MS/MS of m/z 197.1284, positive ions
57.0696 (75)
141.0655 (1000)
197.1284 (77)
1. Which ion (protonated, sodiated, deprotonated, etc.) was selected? [M+H]+
2. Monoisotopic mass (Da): 196.1212
3. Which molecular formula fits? C10H16N2O2
4. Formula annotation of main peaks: 141.0655 C6H9N2O2+, 57.0696 C4H9+
5. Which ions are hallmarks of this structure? 57.0696 = butyl cation
6. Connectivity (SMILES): Cc1nn(C(C)(C)C)c(C)c1C(=O)O
7. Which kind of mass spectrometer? Orbitrap ID-X
8. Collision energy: 15% (normalized)
